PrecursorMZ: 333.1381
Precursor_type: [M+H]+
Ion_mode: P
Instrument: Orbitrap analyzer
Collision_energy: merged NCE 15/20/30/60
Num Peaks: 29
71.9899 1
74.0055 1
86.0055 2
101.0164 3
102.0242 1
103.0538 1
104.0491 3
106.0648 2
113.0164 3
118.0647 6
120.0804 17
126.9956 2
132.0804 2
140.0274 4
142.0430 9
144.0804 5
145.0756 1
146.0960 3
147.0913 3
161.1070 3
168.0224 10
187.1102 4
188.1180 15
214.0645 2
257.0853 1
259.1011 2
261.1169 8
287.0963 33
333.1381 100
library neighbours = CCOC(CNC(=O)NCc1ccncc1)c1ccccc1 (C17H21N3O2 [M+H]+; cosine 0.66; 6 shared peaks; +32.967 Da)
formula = C16H20N4O2S
fragments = 287.0963 C14H15N4OS+; 168.0224 C6H6N3OS+; 120.0804 C8H10N+
groups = ester; aniline nitrogen; benzene ring; piperazine; thiazole
smiles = CCOC(=O)c1sc(N2CCN(c3ccccc3)CC2)nc1N
